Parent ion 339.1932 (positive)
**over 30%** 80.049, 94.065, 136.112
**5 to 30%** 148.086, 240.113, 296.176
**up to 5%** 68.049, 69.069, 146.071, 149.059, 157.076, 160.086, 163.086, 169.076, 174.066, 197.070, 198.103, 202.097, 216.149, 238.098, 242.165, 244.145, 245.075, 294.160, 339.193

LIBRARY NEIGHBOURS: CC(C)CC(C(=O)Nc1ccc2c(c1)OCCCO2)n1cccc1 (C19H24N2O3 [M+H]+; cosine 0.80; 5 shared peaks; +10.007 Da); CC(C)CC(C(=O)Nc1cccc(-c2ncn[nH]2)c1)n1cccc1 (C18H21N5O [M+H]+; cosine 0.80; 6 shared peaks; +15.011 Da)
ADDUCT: [M+H]+
NEUTRAL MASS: 338.1855
FORMULA: C18H22N6O
FRAGMENTS: 136.112 C9H14N+; 94.065 C6H8N+; 80.049 C5H6N+
SMILES: Cc1nnnn1-c1cccc(NC(=O)C(CC(C)C)n2cccc2)c1
INSTRUMENT: Orbitrap ID-X
COLLISION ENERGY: 30% (normalized)
